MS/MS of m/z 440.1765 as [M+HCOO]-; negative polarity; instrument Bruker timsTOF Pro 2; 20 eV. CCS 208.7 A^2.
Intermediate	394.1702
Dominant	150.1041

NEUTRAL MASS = 395.1780
FORMULA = C21H25N5OS
FRAGMENTS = 394.1702 C21H24N5OS-, 150.1041 C8H12N3-
NEUTRAL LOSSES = CH2O2 (formic acid from the adduct) to 394.1702
SMILES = c1cccc(-c2nc(C)c(C(C)NC(=O)N3CCC(c4ccn[nH]4)CC3)s2)c1
NAME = N-[1-(4-methyl-2-phenyl-1,3-thiazol-5-yl)ethyl]-4-(1H-pyrazol-5-yl)piperidine-1-carboxamide
